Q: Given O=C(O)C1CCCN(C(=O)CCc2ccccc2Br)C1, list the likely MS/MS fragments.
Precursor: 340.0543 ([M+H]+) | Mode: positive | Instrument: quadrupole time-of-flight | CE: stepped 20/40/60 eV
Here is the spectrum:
above 30% of base peak: m/z 130.086 [C6H12NO2+]	104.062 [C8H8+]	84.081 [C5H10N+]	112.075 [C6H10NO+]	184.978
5-30%: m/z 340.059 [C15H19BrNO3+]	103.053 [C8H7+]	182.981 [C8H8Br+]	78.046 [C6H6+]	168.964 [C7H6Br+]	77.039 [C6H5+]
below 5%: m/z 324.039	131.094 [C6H13NO2+]	101.061 [C5H9O2+]	166.126
